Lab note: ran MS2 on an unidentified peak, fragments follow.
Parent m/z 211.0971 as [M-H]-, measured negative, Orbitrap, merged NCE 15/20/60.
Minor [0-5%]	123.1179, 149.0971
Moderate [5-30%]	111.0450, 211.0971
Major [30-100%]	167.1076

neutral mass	212.1049
neutral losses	CO2 (carbon dioxide) to 167.1076
formula	C11H16O4
rdbe	4
smiles	CC(=CC(=O)O)C=C(C)CC(C)C(=O)O
